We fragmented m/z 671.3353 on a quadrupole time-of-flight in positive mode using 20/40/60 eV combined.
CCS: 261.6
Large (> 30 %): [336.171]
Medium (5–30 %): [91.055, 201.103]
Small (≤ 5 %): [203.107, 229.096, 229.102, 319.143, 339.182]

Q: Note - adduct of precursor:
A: [2M+H]+
Q: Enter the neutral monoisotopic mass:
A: 335.1634
Q: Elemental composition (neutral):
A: C20H21N3O2
Q: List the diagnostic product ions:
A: 91.055 = benzyl/tropylium
Q: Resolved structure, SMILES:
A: c1c(C(C)C)ccc2nc(CC(=O)NCc3ccccc3)[nH]c(=O)c12
